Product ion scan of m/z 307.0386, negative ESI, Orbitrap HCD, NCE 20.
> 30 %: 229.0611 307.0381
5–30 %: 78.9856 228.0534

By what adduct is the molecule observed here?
[M-H]-
Which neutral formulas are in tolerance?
C10H16ClF3O3S (-0.7 ppm), C14H13FN2OS2 (+1.8 ppm), C13H12N2O5S (-2.6 ppm), C19H7F3O (+3.2 ppm), C12H18FO2PS2 (-3.6 ppm); 40 CHNOPSFCl formulas within 5 ppm
What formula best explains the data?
C13H12N2O5S
Determine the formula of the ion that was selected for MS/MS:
C13H11N2O5S-
Equivalents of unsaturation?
9
Groups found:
aniline nitrogen, nitro, sulfonamide, benzene ring
Compound:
nimesulide
2D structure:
CS(=O)(=O)Nc1ccc([N+](=O)[O-])cc1Oc1ccccc1
